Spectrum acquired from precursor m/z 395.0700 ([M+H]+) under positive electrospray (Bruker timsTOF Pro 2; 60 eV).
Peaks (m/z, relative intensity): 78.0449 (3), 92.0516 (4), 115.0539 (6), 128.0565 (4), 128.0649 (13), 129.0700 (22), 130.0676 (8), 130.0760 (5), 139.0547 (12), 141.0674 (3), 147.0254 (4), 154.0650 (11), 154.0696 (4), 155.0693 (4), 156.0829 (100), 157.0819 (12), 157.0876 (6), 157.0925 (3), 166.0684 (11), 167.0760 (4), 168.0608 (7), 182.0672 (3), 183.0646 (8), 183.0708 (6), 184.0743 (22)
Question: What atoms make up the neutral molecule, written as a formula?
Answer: C20H14N2O5S
Question: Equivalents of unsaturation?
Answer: 15
Question: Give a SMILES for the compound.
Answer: O=C1NC(=O)c2cc(S(=O)(=O)Nc3cccc(Oc4ccccc4)c3)ccc21
